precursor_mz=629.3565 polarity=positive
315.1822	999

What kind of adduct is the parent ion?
[2M+H]+
Write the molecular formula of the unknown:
C17H22N4O2
Best-matching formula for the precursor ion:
C34H45N8O4+
Rings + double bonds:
9
Instrument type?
Bruker timsTOF Pro 2
Which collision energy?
20 eV
CCS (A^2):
243.7
